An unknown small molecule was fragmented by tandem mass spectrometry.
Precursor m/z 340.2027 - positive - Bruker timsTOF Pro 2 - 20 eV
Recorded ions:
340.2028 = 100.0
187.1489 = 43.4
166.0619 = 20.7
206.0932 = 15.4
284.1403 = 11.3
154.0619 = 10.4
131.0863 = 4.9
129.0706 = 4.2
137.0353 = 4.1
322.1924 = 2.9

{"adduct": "[M+H]+", "formula": "C20H25N3O2", "name": "3-[2-(4-tert-butylphenyl)pyrrolidine-1-carbonyl]-6-methoxypyridazine", "smiles": "COc1ccc(C(=O)N2CCCC2c2ccc(C(C)(C)C)cc2)nn1"}
